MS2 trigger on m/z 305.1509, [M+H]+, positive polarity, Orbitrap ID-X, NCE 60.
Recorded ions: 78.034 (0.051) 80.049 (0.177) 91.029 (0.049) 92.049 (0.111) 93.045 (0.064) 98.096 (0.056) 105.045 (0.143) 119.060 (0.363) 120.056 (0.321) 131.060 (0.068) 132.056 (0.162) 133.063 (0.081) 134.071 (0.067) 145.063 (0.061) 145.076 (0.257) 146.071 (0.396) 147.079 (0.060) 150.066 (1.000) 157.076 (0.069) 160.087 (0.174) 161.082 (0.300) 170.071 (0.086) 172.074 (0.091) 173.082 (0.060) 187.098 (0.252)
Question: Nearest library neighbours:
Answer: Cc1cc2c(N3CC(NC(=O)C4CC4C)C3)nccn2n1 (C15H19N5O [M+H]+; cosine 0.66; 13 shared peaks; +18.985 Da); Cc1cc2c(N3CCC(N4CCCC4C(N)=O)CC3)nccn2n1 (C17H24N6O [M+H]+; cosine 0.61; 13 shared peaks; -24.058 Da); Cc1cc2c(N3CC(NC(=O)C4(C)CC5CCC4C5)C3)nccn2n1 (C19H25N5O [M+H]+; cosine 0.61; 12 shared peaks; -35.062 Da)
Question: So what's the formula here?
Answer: C17H16N6
Question: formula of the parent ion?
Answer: C17H17N6+
Question: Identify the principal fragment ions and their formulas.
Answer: 187.098 C10H11N4+; 161.082 C8H9N4+; 160.087 C9H10N3+; 146.071 C8H8N3+; 145.076 C9H9N2+; 132.056 C7H6N3+; 120.056 C6H6N3+; 119.060 C7H7N2+
Question: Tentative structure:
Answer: Cc1cc2c(N3CC(n4cnc5ccccc54)C3)nccn2n1
